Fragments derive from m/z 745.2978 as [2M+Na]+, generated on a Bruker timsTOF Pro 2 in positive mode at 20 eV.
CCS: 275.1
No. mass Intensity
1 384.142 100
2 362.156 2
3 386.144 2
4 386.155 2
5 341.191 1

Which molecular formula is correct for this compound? C20H19N5O2.
